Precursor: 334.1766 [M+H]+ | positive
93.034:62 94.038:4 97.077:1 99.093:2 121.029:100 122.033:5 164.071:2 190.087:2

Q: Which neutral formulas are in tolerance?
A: C17H29ClFNS (0.0 ppm), C17H23N3O4 (+1.4 ppm), C13H27F3NO3P (+3.8 ppm), C17H24ClN5 (-8.1 ppm), C14H27N3O4S (-8.7 ppm); 31 CHNOPSFCl formulas within 10 ppm
Q: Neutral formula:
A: C17H23N3O4
Q: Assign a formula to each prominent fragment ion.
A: 121.029 C7H5O2+, 93.034 C6H5O+
Q: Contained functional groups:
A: amide; phenol; tertiary amine; benzene ring; piperazine; morpholine
Q: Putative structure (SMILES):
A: N1(CC(=O)N2CCOCC2)CCN(C(=O)c2cccc(O)c2)CC1
Q: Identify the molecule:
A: 2-[4-(3-hydroxybenzoyl)piperazin-1-yl]-1-(morpholin-4-yl)ethan-1-one
Q: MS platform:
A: Bruker timsTOF Pro 2
Q: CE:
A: 60 eV
Q: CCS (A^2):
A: 186.7
